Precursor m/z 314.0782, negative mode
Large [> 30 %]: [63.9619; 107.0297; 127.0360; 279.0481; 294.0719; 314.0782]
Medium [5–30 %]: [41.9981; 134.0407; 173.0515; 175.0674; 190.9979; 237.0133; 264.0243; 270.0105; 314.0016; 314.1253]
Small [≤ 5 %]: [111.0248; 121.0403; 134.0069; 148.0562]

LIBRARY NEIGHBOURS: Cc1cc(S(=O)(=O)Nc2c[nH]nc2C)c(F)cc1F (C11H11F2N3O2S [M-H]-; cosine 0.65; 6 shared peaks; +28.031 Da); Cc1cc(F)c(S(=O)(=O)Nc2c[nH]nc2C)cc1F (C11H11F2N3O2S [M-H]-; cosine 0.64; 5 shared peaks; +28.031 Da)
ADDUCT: [M-H]-
FORMULA: C13H15F2N3O2S
GROUPS: sulfonamide, benzene ring, pyrazole, aryl fluoride
SMILES: CCc1nn(C)cc1NS(=O)(=O)c1cc(C)c(F)cc1F
INSTRUMENT: Orbitrap ID-X
COLLISION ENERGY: stepped or merged NCE 20/30/60
